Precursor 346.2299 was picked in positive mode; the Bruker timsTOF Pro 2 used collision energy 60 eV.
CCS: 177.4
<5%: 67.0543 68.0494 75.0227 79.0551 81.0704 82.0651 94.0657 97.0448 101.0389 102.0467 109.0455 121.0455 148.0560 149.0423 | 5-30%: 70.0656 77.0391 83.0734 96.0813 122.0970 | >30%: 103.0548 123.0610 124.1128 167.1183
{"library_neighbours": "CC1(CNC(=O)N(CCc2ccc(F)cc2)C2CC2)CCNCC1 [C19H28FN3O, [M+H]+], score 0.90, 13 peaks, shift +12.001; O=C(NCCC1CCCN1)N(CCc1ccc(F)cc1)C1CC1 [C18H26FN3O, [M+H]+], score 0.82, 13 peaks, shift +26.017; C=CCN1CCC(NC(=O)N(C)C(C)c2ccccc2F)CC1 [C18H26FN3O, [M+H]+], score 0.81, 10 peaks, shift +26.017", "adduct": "[M+H]+", "neutral_mass": "345.2216", "candidate_formulas": "C22H32ClN (+0.9 ppm), C10H29F2N9S (-2.5 ppm), C20H28FN3O (+2.8 ppm); 17 CHNOPSFCl formulas within 10 ppm", "formula": "C20H28FN3O", "fragments": "124.1128 C8H14N+, 123.0610 C8H8F+, 103.0548 C8H7+", "diagnostic_ions": "77.0391 = phenyl, 70.0656 = pyrrolinium (proline/pyrrolidine immonium)", "rdbe": "8", "smiles": "O=C(NC1CCN2CCCC2C1)N(CCc1cccc(F)c1)C1CC1"}
